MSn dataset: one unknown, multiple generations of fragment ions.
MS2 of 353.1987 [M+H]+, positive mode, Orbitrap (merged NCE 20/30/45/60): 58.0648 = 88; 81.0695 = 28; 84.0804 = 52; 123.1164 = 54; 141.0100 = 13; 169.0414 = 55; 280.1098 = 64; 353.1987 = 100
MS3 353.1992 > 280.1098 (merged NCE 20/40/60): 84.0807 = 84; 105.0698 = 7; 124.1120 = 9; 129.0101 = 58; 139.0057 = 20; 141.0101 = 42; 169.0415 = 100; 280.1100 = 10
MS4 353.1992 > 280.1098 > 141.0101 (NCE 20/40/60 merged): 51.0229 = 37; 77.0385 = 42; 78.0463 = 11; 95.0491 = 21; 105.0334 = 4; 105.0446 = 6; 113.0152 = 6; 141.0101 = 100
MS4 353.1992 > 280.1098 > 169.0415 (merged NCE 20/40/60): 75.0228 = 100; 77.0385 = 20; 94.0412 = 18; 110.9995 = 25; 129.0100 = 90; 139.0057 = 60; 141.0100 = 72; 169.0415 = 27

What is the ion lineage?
C19H30ClN2O2+ -(C4H11N)-> C15H19ClNO2+ -(C6H9NO)-> C9H10ClO+
Formula: C19H29ClN2O2. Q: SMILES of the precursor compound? CC1(C)CC(NC(=O)C(C)(C)Oc2ccc(Cl)cc2)CC(C)(C)N1.
